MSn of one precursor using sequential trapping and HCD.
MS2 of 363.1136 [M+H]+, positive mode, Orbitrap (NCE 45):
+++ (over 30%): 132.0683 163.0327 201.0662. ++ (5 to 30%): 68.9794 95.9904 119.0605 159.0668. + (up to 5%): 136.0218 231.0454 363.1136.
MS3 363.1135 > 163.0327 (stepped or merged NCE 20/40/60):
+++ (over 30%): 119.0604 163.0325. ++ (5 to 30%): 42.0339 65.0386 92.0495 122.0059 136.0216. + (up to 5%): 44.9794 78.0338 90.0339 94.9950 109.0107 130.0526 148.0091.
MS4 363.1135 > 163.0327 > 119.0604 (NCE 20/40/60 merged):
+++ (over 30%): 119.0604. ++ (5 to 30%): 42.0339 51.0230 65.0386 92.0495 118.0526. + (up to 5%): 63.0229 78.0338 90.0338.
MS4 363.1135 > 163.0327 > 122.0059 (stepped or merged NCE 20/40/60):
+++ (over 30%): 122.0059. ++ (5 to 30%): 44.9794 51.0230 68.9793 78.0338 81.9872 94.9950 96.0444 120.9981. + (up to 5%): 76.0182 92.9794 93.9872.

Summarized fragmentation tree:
C17H15N8S+ -(C9H8N6)-> C8H7N2S+ -(CS)-> C7H7N2+
C17H15N8S+ -(C9H8N6)-> C8H7N2S+ -(C2H3N)-> C6H4NS+
Q: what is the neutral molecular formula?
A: C17H14N8S
Q: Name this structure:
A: c-Met inhibitor 1
Q: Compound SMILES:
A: Cn1cc(-c2ccc3nnc(Sc4ccc5nn(C)cc5c4)n3n2)cn1
